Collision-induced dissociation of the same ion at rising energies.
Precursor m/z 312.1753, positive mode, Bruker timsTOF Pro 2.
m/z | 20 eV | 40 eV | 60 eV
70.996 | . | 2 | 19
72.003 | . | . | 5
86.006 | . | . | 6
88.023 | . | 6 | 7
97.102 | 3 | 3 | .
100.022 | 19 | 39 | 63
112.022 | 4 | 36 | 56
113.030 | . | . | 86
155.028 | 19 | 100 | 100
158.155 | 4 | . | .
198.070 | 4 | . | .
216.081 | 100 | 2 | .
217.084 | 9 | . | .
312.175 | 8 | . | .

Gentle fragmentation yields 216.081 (C8H14N3O2S+) as the main ion, while stronger fragmentation makes 155.028 (C6H7N2OS+) the main ion.
1. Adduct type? [M+H]+
2. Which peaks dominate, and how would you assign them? 216.081 C8H14N3O2S+, 155.028 C6H7N2OS+, 113.030 C5H7NS+, 112.022 C5H6NS+, 100.022 C4H6NS+
3. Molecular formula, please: C15H25N3O2S
4. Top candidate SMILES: Cc1ncc(CNC(=O)NCCOC2CCCCC2C)s1
